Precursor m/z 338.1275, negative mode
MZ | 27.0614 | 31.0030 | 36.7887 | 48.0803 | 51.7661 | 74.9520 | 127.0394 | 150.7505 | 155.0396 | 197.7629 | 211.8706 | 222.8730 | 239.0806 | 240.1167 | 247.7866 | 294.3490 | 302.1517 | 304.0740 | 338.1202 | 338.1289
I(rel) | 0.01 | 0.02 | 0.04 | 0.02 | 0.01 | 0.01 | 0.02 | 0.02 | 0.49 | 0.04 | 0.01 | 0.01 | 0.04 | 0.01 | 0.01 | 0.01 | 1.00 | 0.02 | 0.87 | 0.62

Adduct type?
[M-H]-
Formula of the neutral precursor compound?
C16H22ClN3O3
Which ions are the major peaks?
302.1517 C16H20N3O3-; 155.0396 C7H8ClN2-
Annotated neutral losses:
ClH (hydrogen chloride) to 302.1517
Proposed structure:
C1CCC(CCC(=O)O)N(C(=O)c2nc(C(C)C)ncc2Cl)C1
Which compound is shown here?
3-{1-[5-chloro-2-(propan-2-yl)pyrimidine-4-carbonyl]piperidin-2-yl}propanoic acid
Which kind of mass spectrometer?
Bruker timsTOF Pro 2
CE:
20 eV
Collision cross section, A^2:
187.6
